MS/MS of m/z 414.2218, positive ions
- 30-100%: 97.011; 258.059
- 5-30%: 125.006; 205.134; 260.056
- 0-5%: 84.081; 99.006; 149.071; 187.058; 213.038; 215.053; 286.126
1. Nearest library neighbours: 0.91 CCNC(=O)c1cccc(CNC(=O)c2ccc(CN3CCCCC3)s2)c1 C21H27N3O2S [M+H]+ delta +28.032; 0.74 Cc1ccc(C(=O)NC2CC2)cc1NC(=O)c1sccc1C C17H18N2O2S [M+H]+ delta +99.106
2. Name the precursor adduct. [M+H]+
3. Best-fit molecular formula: C23H31N3O2S
4. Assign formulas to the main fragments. 258.059 C14H12NO2S+, 205.134 C12H17N2O+, 125.006 C6H5OS+, 97.011 C5H5S+
5. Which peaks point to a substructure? 84.081 = tetrahydropyridinium (piperidine type)
6. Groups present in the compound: amide, tertiary amine, benzene ring, piperidine, thiophene
7. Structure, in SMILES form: CCC(C)NC(=O)c1cccc(CNC(=O)c2ccc(CN3CCCCC3)s2)c1
8. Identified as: N-({3-[(butan-2-yl)carbamoyl]phenyl}methyl)-5-[(piperidin-1-yl)methyl]thiophene-2-carboxamide
9. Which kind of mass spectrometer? Bruker timsTOF Pro 2
10. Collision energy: 40 eV
11. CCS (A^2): 197.5
